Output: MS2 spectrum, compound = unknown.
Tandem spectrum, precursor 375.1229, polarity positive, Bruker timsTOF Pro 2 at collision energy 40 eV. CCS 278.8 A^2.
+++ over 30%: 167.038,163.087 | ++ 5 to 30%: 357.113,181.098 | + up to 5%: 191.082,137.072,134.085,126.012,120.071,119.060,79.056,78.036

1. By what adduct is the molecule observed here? [M+H]+
2. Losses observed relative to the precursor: H2O (water) to 357.113
3. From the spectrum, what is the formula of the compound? C18H19ClN4O3
4. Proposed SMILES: CC(=O)Nc1ccc(NC(=O)c2cc(N3CCOCC3)ccn2)cc1Cl
